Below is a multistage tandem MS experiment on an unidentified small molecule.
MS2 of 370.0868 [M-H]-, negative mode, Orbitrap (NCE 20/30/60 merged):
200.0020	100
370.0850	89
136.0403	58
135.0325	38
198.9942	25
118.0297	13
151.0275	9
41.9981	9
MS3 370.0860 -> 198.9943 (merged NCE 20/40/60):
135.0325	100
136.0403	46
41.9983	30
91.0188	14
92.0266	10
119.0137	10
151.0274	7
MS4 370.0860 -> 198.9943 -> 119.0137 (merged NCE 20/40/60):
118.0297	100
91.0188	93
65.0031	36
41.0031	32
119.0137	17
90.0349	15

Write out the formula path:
C18H16N3O4S- -(C11H11N2)-> C7H5NO4S- -(H2NO2S)-> C7H3O2-
- What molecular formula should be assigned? C18H17N3O4S
- Assigned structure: NC(=O)c1cc(S(=O)(=O)Nc2ccc3cc(C4CC4)[nH]c3c2)ccc1O
- Compound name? CD73-IN-1
